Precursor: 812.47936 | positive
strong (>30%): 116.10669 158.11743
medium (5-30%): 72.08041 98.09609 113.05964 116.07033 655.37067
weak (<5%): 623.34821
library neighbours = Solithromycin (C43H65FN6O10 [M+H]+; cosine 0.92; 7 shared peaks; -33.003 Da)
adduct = [M+H]+
formula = C43H65N5O10
precursor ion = C43H66N5O10+
groups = lactone, ketone, alcohol, methoxy, tertiary amine, carbamate, pyridine
smiles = CCC1OC(=O)C(C)C(=O)C(C)C(OC2OC(C)CC(N(C)C)C2O)C(C)(OC)CC(C)C(=O)C(C)C2N(CCCCn3cnc(-c4cccnc4)c3)C(=O)OC12C
name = Telithromycin
instrument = Orbitrap ID-X
collision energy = 30% (normalized)
